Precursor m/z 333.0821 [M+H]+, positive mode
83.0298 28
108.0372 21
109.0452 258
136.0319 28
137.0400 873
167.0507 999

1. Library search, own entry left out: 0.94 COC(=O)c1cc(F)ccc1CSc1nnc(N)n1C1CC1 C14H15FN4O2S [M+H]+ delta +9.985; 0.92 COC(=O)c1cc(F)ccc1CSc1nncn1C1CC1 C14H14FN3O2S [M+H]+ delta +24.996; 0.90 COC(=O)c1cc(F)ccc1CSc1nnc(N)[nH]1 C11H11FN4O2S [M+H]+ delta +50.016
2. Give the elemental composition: C15H13FN4O2S
3. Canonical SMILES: c1c(C(=O)OC)ccc(F)c1CSc1ncnc2c1cnn2C
4. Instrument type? Bruker timsTOF Pro 2
5. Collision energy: 40 eV
6. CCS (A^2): 173.5
